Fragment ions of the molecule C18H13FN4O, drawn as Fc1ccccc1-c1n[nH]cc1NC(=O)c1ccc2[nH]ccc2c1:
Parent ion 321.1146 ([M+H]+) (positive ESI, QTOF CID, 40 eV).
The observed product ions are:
- S (30-100%): 116.050, 144.045 [C9H6NO+]
- M (5-30%): 118.066, 186.047 [C10H5FN3+], 204.058 [C10H7FN3O+]
- W (0-5%): 89.040, 91.055
Collision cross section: 175.6
